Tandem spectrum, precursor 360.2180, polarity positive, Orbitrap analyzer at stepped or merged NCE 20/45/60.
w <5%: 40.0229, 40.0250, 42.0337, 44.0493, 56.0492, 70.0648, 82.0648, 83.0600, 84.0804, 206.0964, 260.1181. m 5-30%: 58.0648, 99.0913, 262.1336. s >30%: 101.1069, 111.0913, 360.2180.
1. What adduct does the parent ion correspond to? [M+H]+
2. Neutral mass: 359.2110
3. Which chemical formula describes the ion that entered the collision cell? C22H26N5+
4. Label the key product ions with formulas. 111.0913 C6H11N2+; 101.1069 C5H13N2+; 58.0648 C3H8N+
5. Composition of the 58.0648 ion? C3H8N+
6. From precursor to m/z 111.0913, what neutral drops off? C16H15N3
7. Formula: C22H25N5
8. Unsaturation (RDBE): 13
9. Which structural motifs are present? tertiary amine; nitrile; benzene ring; pyridine; piperazine
10. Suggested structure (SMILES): N#Cc1c(N=CN2CCN(C)CC2)nc2c(c1-c1ccccc1)CCCC2
